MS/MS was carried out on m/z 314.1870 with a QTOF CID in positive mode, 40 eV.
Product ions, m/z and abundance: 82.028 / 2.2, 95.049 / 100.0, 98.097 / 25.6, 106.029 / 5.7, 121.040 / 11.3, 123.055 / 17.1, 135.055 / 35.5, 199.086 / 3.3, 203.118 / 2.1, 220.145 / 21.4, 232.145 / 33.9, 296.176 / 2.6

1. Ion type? [M+H]+
2. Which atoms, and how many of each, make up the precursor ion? C18H24N3O2+
3. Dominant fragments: 232.145 C13H18N3O+, 220.145 C12H18N3O+, 135.055 C7H7N2O+, 98.097 C6H12N+, 95.049 C6H7O+
4. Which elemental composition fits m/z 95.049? C6H7O+
5. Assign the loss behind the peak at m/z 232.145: C5H6O
6. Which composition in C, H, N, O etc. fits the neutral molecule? C18H23N3O2
7. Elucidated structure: Cc1occc1CNc1ccc(C(=O)N2CCC(C)CC2)cn1
8. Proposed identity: N-[(2-methylfuran-3-yl)methyl]-5-(4-methylpiperidine-1-carbonyl)pyridin-2-amine
